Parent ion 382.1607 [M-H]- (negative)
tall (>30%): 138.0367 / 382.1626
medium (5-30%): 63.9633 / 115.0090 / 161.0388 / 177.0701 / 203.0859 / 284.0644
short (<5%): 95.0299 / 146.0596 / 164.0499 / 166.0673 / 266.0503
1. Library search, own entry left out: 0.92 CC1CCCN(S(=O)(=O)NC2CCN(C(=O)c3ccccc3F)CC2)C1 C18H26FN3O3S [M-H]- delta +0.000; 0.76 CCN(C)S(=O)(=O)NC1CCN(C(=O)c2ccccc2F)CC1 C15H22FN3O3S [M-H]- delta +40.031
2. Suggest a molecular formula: C18H26FN3O3S
3. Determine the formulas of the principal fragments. 203.0859 C8H15N2O2S-; 177.0701 C6H13N2O2S-; 138.0367 C7H5FNO-
4. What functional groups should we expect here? amide, sulfonamide, benzene ring, piperidine, aryl fluoride
5. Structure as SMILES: c1(F)ccccc1C(=O)N1CCC(NS(=O)(=O)N2CCCCCC2)CC1
6. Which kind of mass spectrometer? Bruker timsTOF Pro 2
7. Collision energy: 40 eV
8. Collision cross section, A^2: 194.8
